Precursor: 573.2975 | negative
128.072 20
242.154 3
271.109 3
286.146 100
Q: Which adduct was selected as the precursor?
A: [2M-H]-
Q: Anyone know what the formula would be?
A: C17H21NO3
Q: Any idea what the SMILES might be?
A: CC1(C(=O)O)CCN(C(=O)CCC=Cc2ccccc2)C1
Q: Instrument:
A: Bruker timsTOF Pro 2
Q: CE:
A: 20/40/60 eV combined
Q: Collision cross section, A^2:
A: 240.7
